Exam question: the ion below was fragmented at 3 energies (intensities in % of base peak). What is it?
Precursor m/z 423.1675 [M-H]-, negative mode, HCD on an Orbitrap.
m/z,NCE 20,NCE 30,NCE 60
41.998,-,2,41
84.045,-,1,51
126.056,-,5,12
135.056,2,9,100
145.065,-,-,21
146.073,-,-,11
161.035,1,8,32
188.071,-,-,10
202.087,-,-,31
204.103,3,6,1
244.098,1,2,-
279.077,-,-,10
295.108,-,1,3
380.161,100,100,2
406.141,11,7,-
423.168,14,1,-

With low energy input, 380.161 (C21H22N3O4-) is the prominent product ion; with high energy input, 135.056 (C7H7N2O-) is.
Fragments	406.141 C22H20N3O5-, 380.161 C21H22N3O4-, 202.087 C12H12NO2-, 188.071 C11H10NO2-, 161.035 C8H5N2O2-, 145.065 C10H9O-, 135.056 C7H7N2O-, 126.056 C6H8NO2-
Formula	C22H24N4O5
Smiles	O=C(N)NC(=O)c1cccc(NC(=O)C2CCC(=O)N(C)C2c2ccc(OC)cc2)c1
